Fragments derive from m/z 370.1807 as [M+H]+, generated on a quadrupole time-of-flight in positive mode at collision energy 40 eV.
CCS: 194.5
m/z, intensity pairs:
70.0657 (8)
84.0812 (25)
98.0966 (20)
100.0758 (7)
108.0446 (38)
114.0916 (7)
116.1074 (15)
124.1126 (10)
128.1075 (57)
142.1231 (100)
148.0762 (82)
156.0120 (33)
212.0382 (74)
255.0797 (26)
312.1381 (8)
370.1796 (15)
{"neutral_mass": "369.1722", "precursor_ion": "C17H28N3O4S+", "fragments": "212.0382 C9H10NO3S+; 156.0120 C6H6NO2S+; 148.0762 C9H10NO+; 142.1231 C8H16NO+; 128.1075 C7H14NO+", "formula": "C17H27N3O4S", "rdbe": "6", "groups": "amide, tertiary amine, sulfonamide, benzene ring, morpholine", "smiles": "CCC(=O)Nc1ccc(S(=O)(=O)NCCN2CC(C)OC(C)C2)cc1"}
